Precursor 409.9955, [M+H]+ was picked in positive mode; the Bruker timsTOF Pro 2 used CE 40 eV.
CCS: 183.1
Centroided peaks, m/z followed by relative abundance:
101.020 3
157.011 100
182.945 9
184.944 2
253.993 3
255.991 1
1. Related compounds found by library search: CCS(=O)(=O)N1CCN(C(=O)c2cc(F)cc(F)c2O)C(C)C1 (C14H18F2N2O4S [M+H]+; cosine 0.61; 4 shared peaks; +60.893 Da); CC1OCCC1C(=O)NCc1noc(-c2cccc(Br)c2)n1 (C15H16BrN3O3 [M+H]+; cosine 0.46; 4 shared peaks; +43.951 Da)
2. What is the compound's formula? C16H10BrF2N3O3
3. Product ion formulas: 157.011 C7H3F2O2+
4. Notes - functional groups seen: amide, phenol, benzene ring, aryl fluoride, aryl bromide
5. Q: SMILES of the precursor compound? O=C(NCc1noc(-c2cccc(Br)c2)n1)c1c(O)cc(F)cc1F
